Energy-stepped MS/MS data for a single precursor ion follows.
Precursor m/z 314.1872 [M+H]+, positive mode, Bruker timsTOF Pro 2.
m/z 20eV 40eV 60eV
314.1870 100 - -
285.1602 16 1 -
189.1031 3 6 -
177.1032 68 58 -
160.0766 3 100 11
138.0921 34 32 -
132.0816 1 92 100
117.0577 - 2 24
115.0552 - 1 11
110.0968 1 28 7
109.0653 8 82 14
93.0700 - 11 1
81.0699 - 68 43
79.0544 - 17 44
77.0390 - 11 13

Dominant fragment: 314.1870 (C18H24N3O2+) at low energy, 132.0816 (C9H10N+) at high energy.
fragments: 285.1602 C17H21N2O2+, 177.1032 C10H13N2O+, 160.0766 C10H10NO+, 138.0921 C8H12NO+, 132.0816 C9H10N+, 117.0577 C8H7N+, 115.0552 C9H7+, 110.0968 C7H12N+
formula: C18H23N3O2
smiles: NC(=O)C1Cc2ccccc2N(C(=O)C2CC23CCNCC3)C1
name: 1-{6-azaspiro[2.5]octane-1-carbonyl}-1,2,3,4-tetrahydroquinoline-3-carboxamide
